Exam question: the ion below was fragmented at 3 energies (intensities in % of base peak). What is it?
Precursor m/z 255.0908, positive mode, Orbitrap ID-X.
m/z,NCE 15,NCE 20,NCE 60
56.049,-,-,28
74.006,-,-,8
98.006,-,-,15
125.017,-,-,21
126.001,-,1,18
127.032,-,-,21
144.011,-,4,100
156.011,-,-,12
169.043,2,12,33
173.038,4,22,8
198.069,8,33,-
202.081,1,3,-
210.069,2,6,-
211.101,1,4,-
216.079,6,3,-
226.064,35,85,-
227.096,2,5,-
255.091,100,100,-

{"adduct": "[M+H]+", "fragments": "226.064 C9H12N3O2S+, 198.069 C8H12N3OS+, 169.043 C7H9N2OS+, 127.032 C5H7N2S+, 126.001 C5H4NOS+, 125.017 C5H5N2S+, 98.006 C4H4NS+, 56.049 C3H6N+", "formula": "C10H14N4O2S", "smiles": "NCCc1nc(C(=O)N2CCNC(=O)C2)cs1"}
